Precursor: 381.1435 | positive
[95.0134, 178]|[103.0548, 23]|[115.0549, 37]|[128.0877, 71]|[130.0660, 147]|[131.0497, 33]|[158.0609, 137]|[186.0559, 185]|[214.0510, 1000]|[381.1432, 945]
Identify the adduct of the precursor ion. [M+H]+
What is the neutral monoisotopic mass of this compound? 380.1348
Formulas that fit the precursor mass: C9H20F4N8O2S (-1.0 ppm), C19H19F3N2O3 (+3.8 ppm), C17H21F5N2S (+4.4 ppm), C16H23ClF6O (+5.4 ppm); 129 CHNOPSFCl formulas within 10 ppm
State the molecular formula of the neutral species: C19H19F3N2O3
MS2 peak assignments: 214.0510 C12H8NO3+, 131.0497 C9H7O+, 128.0877 C7H11FN+
Compound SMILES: FC(F)(F)C1CCN(C(=O)c2cccc(NC(=O)c3ccco3)c2)C1(C)C
What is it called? N-{3-[2,2-dimethyl-3-(trifluoromethyl)pyrrolidine-1-carbonyl]phenyl}furan-2-carboxamide
Which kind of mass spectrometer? Bruker timsTOF Pro 2
Collision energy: 20/40/60 eV combined
